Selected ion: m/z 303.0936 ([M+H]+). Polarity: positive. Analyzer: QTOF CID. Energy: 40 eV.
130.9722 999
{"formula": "C13H19ClN2O2S", "smiles": "CCC(NCc1sccc1Cl)C(=O)N1CCOCC1"}
